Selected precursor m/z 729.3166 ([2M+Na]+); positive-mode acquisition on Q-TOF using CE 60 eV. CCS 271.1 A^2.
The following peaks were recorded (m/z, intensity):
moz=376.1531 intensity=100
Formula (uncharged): C21H23NO4. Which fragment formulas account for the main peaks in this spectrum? 376.1531 C21H23NNaO4+.
